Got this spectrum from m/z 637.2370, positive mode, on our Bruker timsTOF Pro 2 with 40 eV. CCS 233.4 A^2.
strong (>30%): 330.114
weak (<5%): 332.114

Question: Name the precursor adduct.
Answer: [2M+Na]+
Question: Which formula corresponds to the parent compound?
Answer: C16H21NO3S
Question: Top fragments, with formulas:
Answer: 330.114 C16H21NNaO3S+
